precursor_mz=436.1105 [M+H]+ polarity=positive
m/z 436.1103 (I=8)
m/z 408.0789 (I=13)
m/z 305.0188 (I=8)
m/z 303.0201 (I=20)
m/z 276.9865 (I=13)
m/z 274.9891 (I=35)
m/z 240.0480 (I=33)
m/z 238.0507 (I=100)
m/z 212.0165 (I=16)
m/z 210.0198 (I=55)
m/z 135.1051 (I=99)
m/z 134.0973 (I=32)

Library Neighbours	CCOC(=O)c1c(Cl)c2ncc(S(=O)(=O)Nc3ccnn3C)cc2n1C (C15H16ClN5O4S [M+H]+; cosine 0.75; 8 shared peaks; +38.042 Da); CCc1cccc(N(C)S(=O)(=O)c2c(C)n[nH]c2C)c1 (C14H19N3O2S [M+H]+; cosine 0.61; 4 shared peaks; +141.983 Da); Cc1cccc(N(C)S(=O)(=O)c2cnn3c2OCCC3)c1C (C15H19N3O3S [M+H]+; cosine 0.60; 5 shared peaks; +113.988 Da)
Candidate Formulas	C20H19ClF5NO2 (+1.8 ppm), C20H22ClN3O4S (+2.9 ppm), C23H16ClF2N5 (-6.9 ppm), C22H10FN9O (+9.2 ppm); 258 CHNOPSFCl formulas within 10 ppm
Formula	C20H22ClN3O4S
Fragments	408.0789 C18H19ClN3O4S+; 303.0201 C11H12ClN2O4S+; 274.9891 C9H8ClN2O4S+; 135.1051 C9H13N+; 134.0973 C9H12N+
Groups	ester, aniline nitrogen, sulfonamide, benzene ring, pyridine, aryl chloride
Smiles	CCOC(=O)c1c(Cl)c2ncc(S(=O)(=O)N(C)c3cc(C)cc(C)c3)cc2n1C
Instrument	Bruker timsTOF Pro 2
Collision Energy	40 eV
Ccs	202.2
